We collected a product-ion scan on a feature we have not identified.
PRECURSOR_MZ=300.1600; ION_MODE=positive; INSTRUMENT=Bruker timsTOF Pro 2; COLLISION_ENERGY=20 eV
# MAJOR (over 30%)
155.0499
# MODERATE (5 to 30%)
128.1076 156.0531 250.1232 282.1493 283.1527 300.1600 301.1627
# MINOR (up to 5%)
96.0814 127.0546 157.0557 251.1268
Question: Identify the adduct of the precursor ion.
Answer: [M+H]+
Question: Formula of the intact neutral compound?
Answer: C18H21NO3
Question: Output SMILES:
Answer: COCC1(O)CCN(C(=O)c2ccc3ccccc3c2)CC1
Question: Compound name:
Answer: 4-(methoxymethyl)-1-(naphthalene-2-carbonyl)piperidin-4-ol
